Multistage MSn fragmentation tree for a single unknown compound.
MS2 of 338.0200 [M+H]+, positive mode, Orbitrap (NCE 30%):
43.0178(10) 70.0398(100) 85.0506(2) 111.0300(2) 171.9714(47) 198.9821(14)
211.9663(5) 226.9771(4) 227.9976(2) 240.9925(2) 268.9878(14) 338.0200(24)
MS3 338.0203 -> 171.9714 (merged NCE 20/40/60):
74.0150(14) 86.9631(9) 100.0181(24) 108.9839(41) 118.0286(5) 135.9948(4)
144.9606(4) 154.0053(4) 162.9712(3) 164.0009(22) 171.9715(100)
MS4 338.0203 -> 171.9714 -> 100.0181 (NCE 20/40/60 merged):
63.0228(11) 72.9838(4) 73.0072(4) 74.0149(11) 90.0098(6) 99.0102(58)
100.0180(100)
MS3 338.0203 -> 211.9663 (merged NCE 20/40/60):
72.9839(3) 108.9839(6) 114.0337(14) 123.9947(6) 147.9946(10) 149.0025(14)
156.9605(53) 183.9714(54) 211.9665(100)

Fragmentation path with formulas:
C13H10Cl2N5O2+ -(C4H6N4O)-> C9H4Cl2NO+
Formula	C13H9Cl2N5O2
Smiles	Cc1onc(-c2c(Cl)cccc2Cl)c1C(=O)Nn1cnnc1
